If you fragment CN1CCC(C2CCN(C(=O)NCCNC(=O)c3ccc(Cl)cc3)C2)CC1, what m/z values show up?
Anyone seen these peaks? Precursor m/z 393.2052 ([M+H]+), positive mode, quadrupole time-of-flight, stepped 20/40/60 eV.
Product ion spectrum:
productMz = [111.0005,138.1287,138.9955,152.1441,169.1708,195.1500,393.2064]
rel = [6,5,45,13,45,100,97]
